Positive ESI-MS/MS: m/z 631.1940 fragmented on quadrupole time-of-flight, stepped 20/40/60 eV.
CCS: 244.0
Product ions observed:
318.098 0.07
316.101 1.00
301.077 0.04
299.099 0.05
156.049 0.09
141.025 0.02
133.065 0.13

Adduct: [2M+H]+
Formula: C17H17NO3S
Precursor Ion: C34H35N2O6S2+
Fragments: 316.101 C17H18NO3S+; 156.049 C7H10NOS+; 133.065 C9H9O+
Smiles: O=C(Nc1ccc(S(C)=O)cc1)C1CCOc2ccccc21
